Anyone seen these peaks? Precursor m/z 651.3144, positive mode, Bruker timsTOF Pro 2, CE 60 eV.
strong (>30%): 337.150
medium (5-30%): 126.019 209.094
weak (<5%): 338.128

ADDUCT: [2M+Na]+
FORMULA: C18H22N2O3
FRAGMENTS: 209.094 C13H14NaO+, 126.019 C5H4NO3+
GROUPS: amide; methoxy; benzene ring; piperidine
SMILES: COc1cc(C(=O)N2CCC(c3cc(C)ccc3C)CC2)on1
NAME: 4-(2,5-dimethylphenyl)-1-(3-methoxy-1,2-oxazole-5-carbonyl)piperidine
